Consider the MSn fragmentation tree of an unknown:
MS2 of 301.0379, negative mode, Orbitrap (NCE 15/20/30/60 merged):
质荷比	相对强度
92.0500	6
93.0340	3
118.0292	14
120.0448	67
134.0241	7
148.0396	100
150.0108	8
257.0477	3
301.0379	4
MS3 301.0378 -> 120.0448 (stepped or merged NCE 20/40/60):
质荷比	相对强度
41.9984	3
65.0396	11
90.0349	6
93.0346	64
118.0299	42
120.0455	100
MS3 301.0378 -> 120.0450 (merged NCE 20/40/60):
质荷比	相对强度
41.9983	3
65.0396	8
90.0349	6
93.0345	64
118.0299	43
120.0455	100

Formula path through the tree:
C15H10ClN2O3- -(C8H4ClNO2)-> C7H6NO-
C15H10ClN2O3- -(C8H4ClNO2)-> C7H6NO-
How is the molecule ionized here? [M-H]-
What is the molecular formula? C15H11ClN2O3
Compound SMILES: O=C(Cn1c(=O)oc2ccccc21)Nc1ccc(Cl)cc1
